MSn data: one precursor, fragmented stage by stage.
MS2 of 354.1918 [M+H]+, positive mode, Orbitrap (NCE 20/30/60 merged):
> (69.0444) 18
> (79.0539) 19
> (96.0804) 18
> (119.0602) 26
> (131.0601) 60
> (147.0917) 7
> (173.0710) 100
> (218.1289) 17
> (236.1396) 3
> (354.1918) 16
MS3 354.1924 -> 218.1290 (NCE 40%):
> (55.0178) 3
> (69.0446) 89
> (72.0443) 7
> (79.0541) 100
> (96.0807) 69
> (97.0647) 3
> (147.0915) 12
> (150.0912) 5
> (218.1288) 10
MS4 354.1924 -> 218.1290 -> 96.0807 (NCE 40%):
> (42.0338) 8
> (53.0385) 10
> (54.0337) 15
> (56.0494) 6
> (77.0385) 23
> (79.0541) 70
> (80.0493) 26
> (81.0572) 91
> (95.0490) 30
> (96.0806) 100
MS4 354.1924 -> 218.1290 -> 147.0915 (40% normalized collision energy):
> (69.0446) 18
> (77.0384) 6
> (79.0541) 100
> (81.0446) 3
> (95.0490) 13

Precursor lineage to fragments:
C19H24N5O2+ -(C7H8N2O)-> C12H16N3O+ -(C6H6N2O)-> C6H10N+
C19H24N5O2+ -(C7H8N2O)-> C12H16N3O+ -(C3H5NO)-> C9H11N2+
Formula	C19H23N5O2
Smiles	O=C(CCn1ccc2cccnc21)NC1CC(Cn2cccn2)CC1O
